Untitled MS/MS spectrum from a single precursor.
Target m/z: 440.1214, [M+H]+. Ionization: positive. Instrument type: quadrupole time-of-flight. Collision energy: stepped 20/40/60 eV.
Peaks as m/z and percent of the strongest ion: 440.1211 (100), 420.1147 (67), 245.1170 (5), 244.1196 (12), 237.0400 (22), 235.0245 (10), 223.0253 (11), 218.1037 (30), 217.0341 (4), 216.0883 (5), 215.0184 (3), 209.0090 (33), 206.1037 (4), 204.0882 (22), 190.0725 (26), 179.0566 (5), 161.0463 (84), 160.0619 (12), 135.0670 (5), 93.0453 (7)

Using [M+H]+, the arithmetic 440.1214 - 1.0073 gives 439.1141 Da for M.
With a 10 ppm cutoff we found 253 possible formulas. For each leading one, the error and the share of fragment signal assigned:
C19H15F2N9S +0.5 ppm, 100%
C23H16F3N3O3 -0.6 ppm, 100%
C19H20F6NO2P +1.2 ppm, 100%
C18H17ClF3N7O +1.4 ppm, 100%
Both C18H17ClF3N7O and C19H15F2N9S account for the product ions equally. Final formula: C18H17ClF3N7O (+1.4 ppm, RDBE 12).
Explaining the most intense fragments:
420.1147 C18H17ClF2N7O+, loss of hydrogen fluoride (FH)
218.1037 C10H12N5O+, loss of C8H6ClF3N2
209.0090 C7H5ClF3N2+, loss of C11H13N5O
190.0725 C8H8N5O+, loss of C10H10ClF3N2
161.0463 C7H5N4O+, loss of C11H13ClF3N3
Matched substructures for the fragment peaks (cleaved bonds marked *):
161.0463 *C(=O)c1nc2nccc(C)n2n1
The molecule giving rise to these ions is Cc1ccnc2nc(C(=O)N3CCCN(c4ncc(C(F)(F)F)cc4Cl)CC3)nn12 (C18H17ClF3N7O).
